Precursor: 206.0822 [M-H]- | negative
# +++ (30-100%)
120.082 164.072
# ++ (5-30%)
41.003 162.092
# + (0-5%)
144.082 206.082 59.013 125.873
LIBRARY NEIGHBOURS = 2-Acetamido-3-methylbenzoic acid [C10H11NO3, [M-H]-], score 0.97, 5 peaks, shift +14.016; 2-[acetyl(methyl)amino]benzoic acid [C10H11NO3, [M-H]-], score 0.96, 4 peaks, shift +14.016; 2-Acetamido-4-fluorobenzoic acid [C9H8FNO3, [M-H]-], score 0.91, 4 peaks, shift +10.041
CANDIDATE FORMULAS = C11H13NO3 (-0.3 ppm), C9H15F2NS (+0.7 ppm), C6H14ClN5O (+3.8 ppm); 4 CHNOPSFCl formulas within 5 ppm
FORMULA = C11H13NO3
FRAGMENTS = 164.072 C9H10NO2-; 162.092 C10H12NO-; 144.082 C10H10N-; 120.082 C8H10N-; 41.003 C2HO-
NEUTRAL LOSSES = C2H2O (ketene) to 164.072, CO2 (carbon dioxide) to 162.092
SMILES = CC(=O)Nc1c(C)cc(C)cc1C(=O)O
INSTRUMENT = Orbitrap ID-X
COLLISION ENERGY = NCE 30%
